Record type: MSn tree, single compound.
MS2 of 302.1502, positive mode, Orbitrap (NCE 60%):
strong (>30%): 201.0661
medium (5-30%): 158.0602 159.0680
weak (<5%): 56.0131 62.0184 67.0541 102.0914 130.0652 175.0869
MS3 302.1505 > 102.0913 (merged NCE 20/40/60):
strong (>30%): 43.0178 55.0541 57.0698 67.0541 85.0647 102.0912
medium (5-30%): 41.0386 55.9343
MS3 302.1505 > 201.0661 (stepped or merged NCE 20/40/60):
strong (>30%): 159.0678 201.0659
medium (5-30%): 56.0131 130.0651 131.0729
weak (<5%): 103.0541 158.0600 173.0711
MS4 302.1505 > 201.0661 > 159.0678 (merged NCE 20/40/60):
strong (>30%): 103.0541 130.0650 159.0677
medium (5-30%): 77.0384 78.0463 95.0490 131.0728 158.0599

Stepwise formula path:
C16H20N3O3+ -(C11H8N2O2)-> C5H12NO+
C16H20N3O3+ -(C5H11NO)-> C11H9N2O2+ -(CNO)-> C10H9NO+
1. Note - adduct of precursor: [M+H]+
2. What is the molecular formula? C16H19N3O3
3. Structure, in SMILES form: O=C(NCc1cncc(-c2ccoc2)c1)NC1CCOCC1
